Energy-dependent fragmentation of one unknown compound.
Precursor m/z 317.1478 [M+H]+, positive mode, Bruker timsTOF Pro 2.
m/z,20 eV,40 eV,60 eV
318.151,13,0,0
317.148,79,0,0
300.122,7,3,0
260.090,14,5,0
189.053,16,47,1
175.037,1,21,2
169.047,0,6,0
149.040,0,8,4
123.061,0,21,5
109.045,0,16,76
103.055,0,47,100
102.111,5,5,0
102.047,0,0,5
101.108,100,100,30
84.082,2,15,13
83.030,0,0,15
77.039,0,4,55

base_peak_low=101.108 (C5H13N2+); base_peak_high=103.055 (C8H7+)
- Assigned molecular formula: C15H19F3N2O2
- Structure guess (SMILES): CC1CNCCN1C(=O)CCc1ccccc1OC(F)(F)F
